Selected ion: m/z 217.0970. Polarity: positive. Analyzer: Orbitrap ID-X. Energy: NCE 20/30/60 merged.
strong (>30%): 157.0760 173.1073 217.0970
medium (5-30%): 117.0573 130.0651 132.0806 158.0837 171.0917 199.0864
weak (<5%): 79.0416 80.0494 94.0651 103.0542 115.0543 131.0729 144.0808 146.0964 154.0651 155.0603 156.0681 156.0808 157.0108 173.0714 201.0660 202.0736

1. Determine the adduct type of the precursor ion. [M+H]+
2. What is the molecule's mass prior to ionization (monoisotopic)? 216.0899
3. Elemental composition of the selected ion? C12H13N2O2+
4. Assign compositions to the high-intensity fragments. 199.0864 C12H11N2O+; 173.1073 C11H13N2+; 171.0917 C11H11N2+; 158.0837 C10H10N2+; 157.0760 C10H9N2+; 156.0681 C10H8N2+; 80.0494 C5H6N+
5. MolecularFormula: C12H12N2O2
6. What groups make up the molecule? carboxylic acid, pyridine
7. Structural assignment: Cc1cc(C(=O)O)c(C)n1-c1cccnc1
